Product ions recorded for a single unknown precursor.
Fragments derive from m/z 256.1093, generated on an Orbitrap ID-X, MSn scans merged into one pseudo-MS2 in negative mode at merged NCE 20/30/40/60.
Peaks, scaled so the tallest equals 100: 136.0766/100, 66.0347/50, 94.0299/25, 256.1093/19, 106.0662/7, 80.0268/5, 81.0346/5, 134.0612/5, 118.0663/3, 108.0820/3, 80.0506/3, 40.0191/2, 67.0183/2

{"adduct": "[M-H]-", "neutral_mass": "257.1164", "precursor_ion": "C14H14N3O2-", "fragments": "136.0766 C8H10NO-, 94.0299 C5H4NO-, 66.0347 C4H4N-", "formula": "C14H15N3O2", "rdbe": "9", "groups": "urea, pyridine, pyrrolidine, furan", "smiles": "c1ccoc1C1CCCN1C(=O)Nc1ccncc1"}
